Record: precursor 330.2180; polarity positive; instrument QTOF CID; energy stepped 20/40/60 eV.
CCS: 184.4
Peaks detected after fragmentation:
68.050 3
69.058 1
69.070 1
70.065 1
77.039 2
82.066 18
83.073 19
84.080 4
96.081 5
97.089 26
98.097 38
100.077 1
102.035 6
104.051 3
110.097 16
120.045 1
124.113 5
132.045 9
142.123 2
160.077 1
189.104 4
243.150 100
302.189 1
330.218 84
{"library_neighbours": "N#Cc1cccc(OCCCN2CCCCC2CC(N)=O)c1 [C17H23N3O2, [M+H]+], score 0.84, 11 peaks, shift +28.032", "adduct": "[M+H]+", "neutral_mass": "329.2103", "formula": "C19H27N3O2", "fragments": "243.150 C15H19N2O+, 98.097 C6H12N+, 97.089 C6H11N+", "neutral_losses": "C4H9NO (morpholine) to 243.150", "groups": "tertiary amine; nitrile; benzene ring; morpholine; pyrrolidine", "smiles": "CC1C(N2CCOCC2)CCN1CCCOc1ccc(C#N)cc1"}
